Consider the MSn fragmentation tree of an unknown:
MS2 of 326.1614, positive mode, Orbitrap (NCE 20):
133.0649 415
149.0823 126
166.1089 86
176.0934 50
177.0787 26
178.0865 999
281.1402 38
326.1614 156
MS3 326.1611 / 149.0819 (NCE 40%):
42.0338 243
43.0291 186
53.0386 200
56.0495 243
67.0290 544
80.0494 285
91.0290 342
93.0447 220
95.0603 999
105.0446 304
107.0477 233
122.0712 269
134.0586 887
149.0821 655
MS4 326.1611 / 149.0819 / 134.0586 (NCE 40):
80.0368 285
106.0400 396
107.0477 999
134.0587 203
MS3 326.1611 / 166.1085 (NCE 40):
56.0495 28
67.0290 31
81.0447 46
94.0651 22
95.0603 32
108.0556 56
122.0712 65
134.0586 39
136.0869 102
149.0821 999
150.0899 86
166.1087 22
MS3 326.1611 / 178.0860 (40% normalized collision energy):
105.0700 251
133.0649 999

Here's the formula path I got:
C17H20N5O2+, minus C10H11NO2 gives C7H9N4+, minus CH3 gives C6H6N4+
C17H20N5O2+, minus C10H8O2 gives C7H12N5+
C17H20N5O2+, minus C7H8N4 gives C10H12NO2+
Adduct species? [M+H]+
Which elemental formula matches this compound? C17H19N5O2
What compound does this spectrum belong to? N-{4-ethyl-6-methyl-1H,6H-[1,2]diazolo[3,4-c]pyrazol-3-yl}-7-hydroxy-2,3-dihydro-1H-indene-1-carboxamide
Write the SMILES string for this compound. CCc1nn(C)c2n[nH]c(NC(=O)C3CCc4cccc(O)c43)c12
